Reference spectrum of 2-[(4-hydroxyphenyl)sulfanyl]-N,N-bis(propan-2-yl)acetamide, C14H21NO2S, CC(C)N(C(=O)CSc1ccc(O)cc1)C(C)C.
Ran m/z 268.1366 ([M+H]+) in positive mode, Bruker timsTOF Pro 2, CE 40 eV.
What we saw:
(86.0603,39) "C4H8NO+"
(95.0496,292) "C6H7O+"
(100.0764,120) "C5H10NO+"
(102.1280,179) "C6H16N+"
(132.0479,36) "C5H10NOS+"
(139.0216,999) "C7H7OS+"
(166.0327,34) "C8H8NOS+"
CCS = 160.8
